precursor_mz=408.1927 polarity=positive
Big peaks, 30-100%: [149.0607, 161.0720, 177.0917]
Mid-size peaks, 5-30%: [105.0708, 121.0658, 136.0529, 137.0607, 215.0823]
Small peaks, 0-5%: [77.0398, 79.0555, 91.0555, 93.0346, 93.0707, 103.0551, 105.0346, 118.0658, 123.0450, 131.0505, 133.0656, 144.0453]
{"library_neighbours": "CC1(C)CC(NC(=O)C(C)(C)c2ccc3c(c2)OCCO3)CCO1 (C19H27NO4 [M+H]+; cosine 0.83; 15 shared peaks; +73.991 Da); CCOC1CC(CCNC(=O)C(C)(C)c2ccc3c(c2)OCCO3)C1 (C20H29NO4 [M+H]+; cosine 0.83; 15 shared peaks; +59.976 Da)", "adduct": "[M+H]+", "neutral_mass": "407.1845", "candidate_formulas": "C23H25N3O4 (+2.3 ppm), C18H26ClN7O2 (+4.4 ppm), C16H22FN9O3 (+6.0 ppm), C15H32F2NO7P (-7.4 ppm), C20H35Cl2NOS (+9.3 ppm); 107 CHNOPSFCl formulas within 10 ppm", "formula": "C23H25N3O4", "smiles": "Cc1cccc2c(=O)n(CCC(=O)NC(C)(C)c3ccc4c(c3)OCCO4)cnc12", "instrument": "Bruker timsTOF Pro 2", "collision_energy": "60 eV", "ccs": "190.4"}
